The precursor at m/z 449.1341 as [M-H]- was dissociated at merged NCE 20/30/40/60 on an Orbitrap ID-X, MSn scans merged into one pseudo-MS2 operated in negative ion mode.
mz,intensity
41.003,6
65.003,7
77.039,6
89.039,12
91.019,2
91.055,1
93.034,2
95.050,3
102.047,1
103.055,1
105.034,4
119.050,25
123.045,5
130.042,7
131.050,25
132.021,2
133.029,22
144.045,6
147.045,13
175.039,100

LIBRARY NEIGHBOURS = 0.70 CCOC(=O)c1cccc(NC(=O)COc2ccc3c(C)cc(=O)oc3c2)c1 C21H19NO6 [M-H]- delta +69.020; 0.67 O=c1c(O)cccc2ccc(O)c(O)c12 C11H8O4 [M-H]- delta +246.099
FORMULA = C24H22N2O7
FRAGMENTS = 175.039 C10H7O3-; 147.045 C9H7O2-; 133.029 C8H5O2-; 131.050 C9H7O-; 119.050 C8H7O-
CLASS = Indoles and derivatives / Tryptamines and derivatives
SMILES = c1(C)cc(=O)oc2cc(OC(C)C(=O)NC(Cc3c[nH]c4ccc(O)cc34)C(=O)O)ccc12
